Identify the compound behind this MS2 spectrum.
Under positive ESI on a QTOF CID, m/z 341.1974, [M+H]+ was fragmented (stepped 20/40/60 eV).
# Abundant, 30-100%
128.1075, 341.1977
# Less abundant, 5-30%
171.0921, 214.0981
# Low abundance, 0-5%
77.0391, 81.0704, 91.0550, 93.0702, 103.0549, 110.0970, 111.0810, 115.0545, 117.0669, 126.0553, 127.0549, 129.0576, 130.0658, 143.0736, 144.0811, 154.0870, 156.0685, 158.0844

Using [M+H]+, the arithmetic 341.1974 - 1.0073 gives 340.1901 Da for M.
A 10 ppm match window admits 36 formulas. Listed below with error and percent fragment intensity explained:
C10H26FN8O2P +0.3 ppm, 93%
C19H24N4O2 +0.6 ppm, 98%
C9H22F2N10O2 +1.8 ppm, 92%
On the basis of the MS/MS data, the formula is C19H24N4O2 (+0.6 ppm; 10 rings and double bonds).
Taking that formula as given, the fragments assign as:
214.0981 C12H12N3O+, loss of C7H13NO
171.0921 C11H11N2+, loss of C8H14N2O2
154.0870 C8H12NO2+, loss of C11H13N3
128.1075 C7H14NO+, loss of C12H11N3O
Candidate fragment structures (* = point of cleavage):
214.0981 *C(=O)NCCc1ccc(-n2cccn2)cc1
171.0921 *CCc1ccc(-n2cccn2)cc1
154.0870 *C(=O)N1CCC2(CCOC2)C1
128.1075 *N1CCC2(CCOC2)C1
Pretty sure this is O=C(NCCc1ccc(-n2cccn2)cc1)N1CCC2(CCOC2)C1 - formula checks out as C19H24N4O2.
